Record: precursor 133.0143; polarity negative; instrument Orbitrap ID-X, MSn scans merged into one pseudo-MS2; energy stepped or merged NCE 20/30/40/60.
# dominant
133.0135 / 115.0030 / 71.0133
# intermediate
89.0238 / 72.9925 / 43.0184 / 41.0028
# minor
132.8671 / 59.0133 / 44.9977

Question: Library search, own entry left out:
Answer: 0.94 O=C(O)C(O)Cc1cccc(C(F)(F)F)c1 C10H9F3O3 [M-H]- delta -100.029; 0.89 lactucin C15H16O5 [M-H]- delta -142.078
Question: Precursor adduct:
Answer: [M-H]-
Question: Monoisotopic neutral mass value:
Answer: 134.0215
Question: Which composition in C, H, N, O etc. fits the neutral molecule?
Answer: C4H6O5
Question: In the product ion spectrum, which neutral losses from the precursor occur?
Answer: H2O (water) to 115.0030, CO2 (carbon dioxide) to 89.0238, C2H4O2 (acetic acid) to 72.9925
Question: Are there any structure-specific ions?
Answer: 59.0133 = acetate or sugar cross-ring ion
Question: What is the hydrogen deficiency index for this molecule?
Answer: 2
Question: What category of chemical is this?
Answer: Beta hydroxy acids and derivatives
Question: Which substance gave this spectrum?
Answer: malic acid
Question: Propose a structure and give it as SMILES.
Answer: O=C(O)CC(O)C(=O)O
Question: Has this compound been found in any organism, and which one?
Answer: Vaccinium macrocarpon, Caenorhabditis elegans, Rheum rhabarbarum, among others
